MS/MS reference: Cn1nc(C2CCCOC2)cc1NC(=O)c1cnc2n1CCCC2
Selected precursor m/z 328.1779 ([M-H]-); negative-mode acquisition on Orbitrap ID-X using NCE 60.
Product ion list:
66.0343: 54 = C4H4N- | 68.0500: 254 | 119.0608: 1000 = C7H7N2- | 121.0765: 184 = C7H9N2- | 328.1764: 55 = C17H22N5O2-
